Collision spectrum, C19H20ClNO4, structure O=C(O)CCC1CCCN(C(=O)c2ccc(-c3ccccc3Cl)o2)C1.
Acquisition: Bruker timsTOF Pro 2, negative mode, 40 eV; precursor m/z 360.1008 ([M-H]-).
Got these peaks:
(204.103 : 100) C12H14NO2-
(316.110 : 74) C18H19ClNO2-
(177.011 : 55) C10H6ClO-
(202.991 : 23) C11H4ClO2-
(360.100 : 16) C19H19ClNO4-
(156.103 : 9) C8H14NO2-
(135.000 : 9)
(174.995 : 7) C10H4ClO-
(280.135 : 5) C18H18NO2-
(138.093 : 4) C8H12NO-
(135.009 : 2)
(133.054 : 2) C8H7NO-
Ion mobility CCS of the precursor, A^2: 196.4
